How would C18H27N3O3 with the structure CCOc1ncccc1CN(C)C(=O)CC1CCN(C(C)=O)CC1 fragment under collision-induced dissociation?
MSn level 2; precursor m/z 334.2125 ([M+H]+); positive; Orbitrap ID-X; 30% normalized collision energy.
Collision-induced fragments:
above 30% of base peak	136.0752
5-30%	108.0439, 110.0596, 209.1647, 224.1215
below 5%	99.0913, 126.0909, 292.1442
